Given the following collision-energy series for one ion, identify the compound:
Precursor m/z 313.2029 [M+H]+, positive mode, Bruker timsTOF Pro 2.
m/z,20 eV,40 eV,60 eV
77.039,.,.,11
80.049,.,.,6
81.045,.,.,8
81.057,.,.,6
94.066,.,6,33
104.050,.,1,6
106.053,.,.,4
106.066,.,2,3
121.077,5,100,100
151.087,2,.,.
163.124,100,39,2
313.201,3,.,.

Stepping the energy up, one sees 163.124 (C10H15N2+) lose its lead to 121.077 (C7H9N2+).
formula	C18H24N4O
smiles	Cc1cnc(C(=O)NC2CCCc3cn(C(C)C)nc32)cc1C
